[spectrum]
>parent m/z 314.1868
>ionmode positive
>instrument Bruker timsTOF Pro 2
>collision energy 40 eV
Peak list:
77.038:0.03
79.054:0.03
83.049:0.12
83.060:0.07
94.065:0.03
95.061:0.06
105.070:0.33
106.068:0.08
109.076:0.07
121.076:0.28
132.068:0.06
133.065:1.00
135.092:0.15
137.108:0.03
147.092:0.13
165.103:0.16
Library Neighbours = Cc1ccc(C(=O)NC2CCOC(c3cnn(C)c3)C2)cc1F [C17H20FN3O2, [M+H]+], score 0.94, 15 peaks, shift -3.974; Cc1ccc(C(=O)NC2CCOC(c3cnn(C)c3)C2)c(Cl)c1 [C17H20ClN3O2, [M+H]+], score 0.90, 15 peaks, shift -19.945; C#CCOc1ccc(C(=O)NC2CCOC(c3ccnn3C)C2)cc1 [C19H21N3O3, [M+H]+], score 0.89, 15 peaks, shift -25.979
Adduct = [M+H]+
Neutral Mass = 313.1790
Formula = C18H23N3O2
Groups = amide, benzene ring, pyrazole
Smiles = Cc1cccc(C)c1C(=O)NC1CCOC(c2ccnn2C)C1
